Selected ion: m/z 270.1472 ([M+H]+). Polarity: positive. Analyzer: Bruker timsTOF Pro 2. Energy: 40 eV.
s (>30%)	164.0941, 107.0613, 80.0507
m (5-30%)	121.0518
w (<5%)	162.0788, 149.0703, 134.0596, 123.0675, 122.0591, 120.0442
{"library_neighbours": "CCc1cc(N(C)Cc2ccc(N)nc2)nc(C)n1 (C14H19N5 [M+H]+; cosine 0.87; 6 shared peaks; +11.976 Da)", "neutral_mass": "269.1389", "formula": "C13H15N7", "fragments": "164.0941 C7H10N5+, 121.0518 C5H5N4+, 107.0613 C6H7N2+", "smiles": "Cc1ncc(Cn2cnc3c(N(C)C)ncnc32)cn1", "name": "N,N-dimethyl-9-[(2-methylpyrimidin-5-yl)methyl]-9H-purin-6-amine"}
